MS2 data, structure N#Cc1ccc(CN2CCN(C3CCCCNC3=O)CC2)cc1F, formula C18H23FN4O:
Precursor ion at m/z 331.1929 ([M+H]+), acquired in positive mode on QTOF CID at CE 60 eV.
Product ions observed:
strong (>30%): 84.0808 [C5H10N+] 134.0406 [C8H5FN+]
medium (5-30%): 97.0763 [C5H9N2+] 107.0293 [C7H4F+] 125.1079 [C7H13N2+]
weak (<5%): 67.0542 [C5H7+] 82.0650 [C5H8N+] 83.0603 [C4H7N2+] 96.0806 [C6H10N+] 110.0964 [C7H12N+] 112.0757 [C6H10NO+] 177.0831 [C10H10FN2+]
